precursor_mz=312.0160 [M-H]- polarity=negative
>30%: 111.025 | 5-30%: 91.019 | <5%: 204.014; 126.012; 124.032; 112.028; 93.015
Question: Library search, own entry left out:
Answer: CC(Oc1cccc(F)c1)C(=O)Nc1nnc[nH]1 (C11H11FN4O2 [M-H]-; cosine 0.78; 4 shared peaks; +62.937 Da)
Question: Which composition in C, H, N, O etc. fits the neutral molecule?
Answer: C10H10F3NO5S
Question: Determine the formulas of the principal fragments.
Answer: 124.032 C7H5FO-; 111.025 C6H4FO-; 91.019 C6H3O-
Question: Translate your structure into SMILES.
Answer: CN(CC(=O)O)S(=O)(=O)c1cc(F)ccc1OC(F)F
Question: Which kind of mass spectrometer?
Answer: Bruker timsTOF Pro 2
Question: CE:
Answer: 60 eV
Question: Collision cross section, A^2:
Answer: 153.3
